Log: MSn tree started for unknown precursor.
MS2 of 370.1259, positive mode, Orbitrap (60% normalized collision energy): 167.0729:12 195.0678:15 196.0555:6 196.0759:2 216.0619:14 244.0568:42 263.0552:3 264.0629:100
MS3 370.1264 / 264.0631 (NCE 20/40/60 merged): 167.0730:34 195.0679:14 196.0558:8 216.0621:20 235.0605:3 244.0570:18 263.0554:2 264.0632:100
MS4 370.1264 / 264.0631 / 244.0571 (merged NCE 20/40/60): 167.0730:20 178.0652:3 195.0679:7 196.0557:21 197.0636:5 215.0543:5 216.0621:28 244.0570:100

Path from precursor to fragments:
C18H19F3NO4+, minus C4H10O3 gives C14H9F3NO+, minus FH gives C14H8F2NO+
Determine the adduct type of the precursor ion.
[M+H]+
Molecular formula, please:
C18H18F3NO4
Likely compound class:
Benzoic acids and derivatives
Candidate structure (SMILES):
c1cc(Nc2ccccc2C(=O)OCCOCCO)cc(C(F)(F)F)c1
Name:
Etofenamate
